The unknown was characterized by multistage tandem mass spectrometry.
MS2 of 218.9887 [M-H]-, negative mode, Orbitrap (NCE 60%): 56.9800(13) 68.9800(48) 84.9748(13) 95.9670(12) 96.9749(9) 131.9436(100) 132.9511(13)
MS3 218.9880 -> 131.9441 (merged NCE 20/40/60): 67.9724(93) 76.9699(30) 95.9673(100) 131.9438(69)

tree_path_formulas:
C8H8ClO3S- -(C4H7O2)-> C4HClOS-
Question: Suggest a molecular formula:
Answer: C8H9ClO3S
Question: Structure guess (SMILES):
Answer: CC(C)Oc1cc(C(=O)O)sc1Cl
Question: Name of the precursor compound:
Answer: 5-Chloro-4-isopropoxythiophene-2-carboxylic acid
